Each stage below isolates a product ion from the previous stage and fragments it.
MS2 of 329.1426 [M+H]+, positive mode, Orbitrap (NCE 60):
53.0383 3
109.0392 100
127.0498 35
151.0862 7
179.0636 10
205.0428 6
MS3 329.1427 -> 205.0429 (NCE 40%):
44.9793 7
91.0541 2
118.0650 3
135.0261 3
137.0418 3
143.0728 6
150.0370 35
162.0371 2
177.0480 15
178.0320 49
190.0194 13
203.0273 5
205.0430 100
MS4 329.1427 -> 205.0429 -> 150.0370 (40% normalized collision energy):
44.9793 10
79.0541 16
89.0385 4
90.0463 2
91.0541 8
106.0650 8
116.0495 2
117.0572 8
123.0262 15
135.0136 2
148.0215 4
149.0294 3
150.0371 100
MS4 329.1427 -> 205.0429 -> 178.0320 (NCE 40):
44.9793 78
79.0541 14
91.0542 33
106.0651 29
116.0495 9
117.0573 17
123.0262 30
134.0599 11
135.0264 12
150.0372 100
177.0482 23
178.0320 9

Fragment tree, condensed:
C17H21N4OS+ -(C7H12N2)-> C10H9N2OS+ -(C2HNO)-> C8H8NS+
C17H21N4OS+ -(C7H12N2)-> C10H9N2OS+ -(CHN)-> C9H8NOS+
1. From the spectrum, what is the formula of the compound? C17H20N4OS
2. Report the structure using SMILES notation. Cc1cc(C(=O)Nc2nc3c(C)ccc(C)c3s2)n(C(C)C)n1
